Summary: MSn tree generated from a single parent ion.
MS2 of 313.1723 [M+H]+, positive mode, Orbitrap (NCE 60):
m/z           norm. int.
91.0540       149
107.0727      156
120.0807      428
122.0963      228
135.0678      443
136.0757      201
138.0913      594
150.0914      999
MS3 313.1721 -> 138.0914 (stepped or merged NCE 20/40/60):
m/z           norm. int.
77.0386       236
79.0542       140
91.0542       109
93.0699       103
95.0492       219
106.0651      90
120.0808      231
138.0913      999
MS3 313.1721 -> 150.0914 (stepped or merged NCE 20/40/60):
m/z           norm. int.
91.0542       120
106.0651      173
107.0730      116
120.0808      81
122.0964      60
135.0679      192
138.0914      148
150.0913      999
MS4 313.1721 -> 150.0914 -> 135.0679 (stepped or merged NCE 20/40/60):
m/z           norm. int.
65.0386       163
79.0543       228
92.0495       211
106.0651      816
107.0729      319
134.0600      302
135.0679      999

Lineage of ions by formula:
C16H23F2N2O2+ -(C8H11F2NO)-> C8H12NO+
C16H23F2N2O2+ -(C7H11F2NO)-> C9H12NO+ -(CH3)-> C8H9NO+
Neutral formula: C16H22F2N2O2. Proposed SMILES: COc1nc(C)cc(C)c1CNC(=O)C1CCC(F)(F)CC1.
